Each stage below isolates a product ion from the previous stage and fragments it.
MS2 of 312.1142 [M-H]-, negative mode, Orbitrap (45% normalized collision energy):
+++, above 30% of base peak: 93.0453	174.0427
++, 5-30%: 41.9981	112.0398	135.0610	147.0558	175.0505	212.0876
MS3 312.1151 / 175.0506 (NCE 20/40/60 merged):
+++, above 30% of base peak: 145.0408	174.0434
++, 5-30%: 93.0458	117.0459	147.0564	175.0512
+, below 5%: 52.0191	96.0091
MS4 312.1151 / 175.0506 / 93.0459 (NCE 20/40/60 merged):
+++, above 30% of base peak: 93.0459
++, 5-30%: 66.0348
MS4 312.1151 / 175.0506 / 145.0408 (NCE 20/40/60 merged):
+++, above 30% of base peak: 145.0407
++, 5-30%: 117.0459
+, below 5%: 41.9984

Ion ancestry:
C17H15FN3O2-, minus C8H8FN gives C9H7N2O2-, minus C4H2O2 gives C5H5N2-
C17H15FN3O2-, minus C8H8FN gives C9H7N2O2-, minus CH2O gives C8H5N2O-
- Composition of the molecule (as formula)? C17H16FN3O2
- Any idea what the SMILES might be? C(=O)(Nc1ccncc1)C1CC(=O)N(C)C1c1ccc(F)cc1
